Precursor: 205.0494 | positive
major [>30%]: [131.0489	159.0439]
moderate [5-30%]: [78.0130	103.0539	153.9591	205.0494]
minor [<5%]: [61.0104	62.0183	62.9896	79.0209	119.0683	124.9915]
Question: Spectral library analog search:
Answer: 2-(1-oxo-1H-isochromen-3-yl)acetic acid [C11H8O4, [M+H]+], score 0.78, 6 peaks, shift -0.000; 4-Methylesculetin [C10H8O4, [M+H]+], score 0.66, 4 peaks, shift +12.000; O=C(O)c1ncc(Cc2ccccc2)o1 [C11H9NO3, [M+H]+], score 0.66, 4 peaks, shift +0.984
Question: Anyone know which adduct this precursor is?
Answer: [M+H]+
Question: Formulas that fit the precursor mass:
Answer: C9H10F2OS (+0.4 ppm), C11H8O4 (-0.7 ppm), C6H9ClN4O2 (+3.5 ppm), C5H9N4O3P (+4.4 ppm)
Question: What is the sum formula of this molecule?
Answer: C11H8O4
Question: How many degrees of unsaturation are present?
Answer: 8
Question: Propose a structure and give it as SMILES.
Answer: Cc1c(C(=O)O)oc(=O)c2ccccc12
Question: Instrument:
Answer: Orbitrap ID-X
Question: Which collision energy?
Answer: 30% (normalized)
